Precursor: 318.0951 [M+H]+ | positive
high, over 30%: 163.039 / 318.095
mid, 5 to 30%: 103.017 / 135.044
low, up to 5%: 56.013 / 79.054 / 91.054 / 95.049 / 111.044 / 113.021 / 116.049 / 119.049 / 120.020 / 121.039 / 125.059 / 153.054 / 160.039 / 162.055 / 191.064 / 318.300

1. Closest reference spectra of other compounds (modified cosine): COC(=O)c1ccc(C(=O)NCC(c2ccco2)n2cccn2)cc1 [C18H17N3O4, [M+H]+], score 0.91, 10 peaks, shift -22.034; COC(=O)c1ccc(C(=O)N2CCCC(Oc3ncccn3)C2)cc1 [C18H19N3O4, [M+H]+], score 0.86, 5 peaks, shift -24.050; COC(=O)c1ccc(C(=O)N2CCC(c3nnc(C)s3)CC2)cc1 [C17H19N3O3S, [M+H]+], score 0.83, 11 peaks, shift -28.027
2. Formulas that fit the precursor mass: C14H14F3NO4 (+1.0 ppm), C11H19Cl2F2N3O (+1.6 ppm), C15H10F3N5 (-3.2 ppm); 28 CHNOPSFCl formulas within 5 ppm
3. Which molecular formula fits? C14H14F3NO4
4. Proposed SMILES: FC(F)(F)COC1CN(C(=O)c2ccc(C(=O)OC)cc2)C1
5. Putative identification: methyl 4-[3-(2,2,2-trifluoroethoxy)azetidine-1-carbonyl]benzoate
6. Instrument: Orbitrap ID-X
7. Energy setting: merged NCE 20/45/60
